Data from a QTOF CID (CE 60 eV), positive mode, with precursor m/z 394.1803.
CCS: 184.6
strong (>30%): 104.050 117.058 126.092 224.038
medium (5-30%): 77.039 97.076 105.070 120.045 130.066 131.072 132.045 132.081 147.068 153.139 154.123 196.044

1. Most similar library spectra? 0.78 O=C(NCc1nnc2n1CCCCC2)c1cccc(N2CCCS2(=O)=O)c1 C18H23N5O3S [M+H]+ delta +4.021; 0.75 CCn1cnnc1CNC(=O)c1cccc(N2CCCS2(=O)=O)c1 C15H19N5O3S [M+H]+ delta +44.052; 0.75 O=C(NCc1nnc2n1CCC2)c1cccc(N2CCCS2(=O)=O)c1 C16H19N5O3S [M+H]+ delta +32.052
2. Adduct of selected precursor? [M+H]+
3. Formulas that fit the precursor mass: C11H27Cl2F2N9 (-1.1 ppm), C19H27N3O4S (+2.0 ppm), C20H28NO5P (+6.4 ppm), C23H19N7 (+7.2 ppm), C14H25ClFN7O3 (+9.9 ppm); 90 CHNOPSFCl formulas within 10 ppm
4. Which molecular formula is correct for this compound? C19H27N3O4S
5. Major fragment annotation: 224.038 C10H10NO3S+; 126.092 C7H12NO+; 104.050 C7H6N+
6. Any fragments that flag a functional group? 77.039 = phenyl
7. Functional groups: amide, lactam, aniline nitrogen, sulfonamide, benzene ring
8. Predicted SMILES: CCC(CCNC(=O)c1cccc(N2CCCS2(=O)=O)c1)N1CCCC1=O
